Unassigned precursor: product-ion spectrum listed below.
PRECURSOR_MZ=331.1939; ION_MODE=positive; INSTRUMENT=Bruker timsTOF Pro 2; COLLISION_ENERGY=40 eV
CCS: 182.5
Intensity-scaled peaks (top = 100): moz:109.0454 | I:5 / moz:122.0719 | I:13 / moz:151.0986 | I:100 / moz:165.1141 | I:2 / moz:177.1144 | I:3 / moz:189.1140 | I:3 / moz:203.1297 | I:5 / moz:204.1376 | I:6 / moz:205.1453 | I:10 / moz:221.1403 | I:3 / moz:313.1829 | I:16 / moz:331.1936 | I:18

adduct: [M+H]+
neutral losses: H2O (water) to 313.1829
formula: C18H23FN4O
name: 1-[2-(dimethylamino)pyrimidin-4-yl]-4-[(3-fluorophenyl)methyl]piperidin-4-ol
smiles: CN(C)c1nccc(N2CCC(O)(Cc3cccc(F)c3)CC2)n1
